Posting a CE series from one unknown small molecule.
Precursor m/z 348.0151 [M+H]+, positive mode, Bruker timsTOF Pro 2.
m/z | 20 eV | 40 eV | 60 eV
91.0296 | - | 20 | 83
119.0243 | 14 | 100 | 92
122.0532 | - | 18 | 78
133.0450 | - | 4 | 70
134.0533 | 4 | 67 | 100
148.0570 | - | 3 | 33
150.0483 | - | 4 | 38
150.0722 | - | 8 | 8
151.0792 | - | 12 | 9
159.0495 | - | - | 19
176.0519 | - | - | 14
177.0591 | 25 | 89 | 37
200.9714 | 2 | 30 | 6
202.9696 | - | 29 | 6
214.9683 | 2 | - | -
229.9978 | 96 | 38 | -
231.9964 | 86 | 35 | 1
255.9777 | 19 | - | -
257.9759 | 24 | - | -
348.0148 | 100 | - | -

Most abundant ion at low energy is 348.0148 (C15H12BrFN3O+); at high energy it is 134.0533 (C9H7F+).
Question: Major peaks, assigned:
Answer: 255.9777 C10H8BrFNO+, 229.9978 C9H10BrFN+, 200.9714 C8H7BrF+, 177.0591 C10H8FNO+, 176.0519 C10H7FNO+, 159.0495 C10H6FN+, 151.0792 C9H10FN+, 148.0570 C9H7FN+
Question: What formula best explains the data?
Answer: C15H11BrFN3O
Question: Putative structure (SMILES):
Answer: N#Cc1ccc(C(=O)N2CCc3c(Br)ccc(F)c3C2)[nH]1
